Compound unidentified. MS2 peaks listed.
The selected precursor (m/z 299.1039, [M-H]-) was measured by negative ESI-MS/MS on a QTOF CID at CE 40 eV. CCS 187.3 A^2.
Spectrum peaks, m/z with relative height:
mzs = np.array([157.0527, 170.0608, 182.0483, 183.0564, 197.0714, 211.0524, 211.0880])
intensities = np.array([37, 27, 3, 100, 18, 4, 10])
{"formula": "C16H16N2O4", "smiles": "OC(=O)CN(C(=O)c1ccc2cc(OC)ccc2n1)C1CC1"}
